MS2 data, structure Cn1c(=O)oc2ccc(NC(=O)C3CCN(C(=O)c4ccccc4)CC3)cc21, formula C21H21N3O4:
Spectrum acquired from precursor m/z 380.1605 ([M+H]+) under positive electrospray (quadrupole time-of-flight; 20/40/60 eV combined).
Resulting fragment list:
105.0341:100 "C7H5O+"
380.1614:40 "C21H22N3O4+"
77.0386:36 "C6H5+"
216.1030:23 "C13H14NO2+"
188.1074:16 "C12H14NO+"
215.0832:4 "C12H11N2O2+"
